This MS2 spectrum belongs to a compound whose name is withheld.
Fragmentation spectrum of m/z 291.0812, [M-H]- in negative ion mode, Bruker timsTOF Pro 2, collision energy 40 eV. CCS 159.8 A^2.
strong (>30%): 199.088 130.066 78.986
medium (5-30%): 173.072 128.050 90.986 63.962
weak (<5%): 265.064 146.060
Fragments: 199.088 C12H11N2O-, 130.066 C9H8N-, 128.050 C9H6N-, 78.986 CH3O2S-, 63.962 O2S-
Formula: C14H16N2O3S
Rdbe: 8
Smiles: O=C(Cc1c[nH]c2ccccc12)N1CCS(=O)(=O)CC1
Name: 4-[2-(1H-indol-3-yl)acetyl]-1lambda6-thiomorpholine-1,1-dione
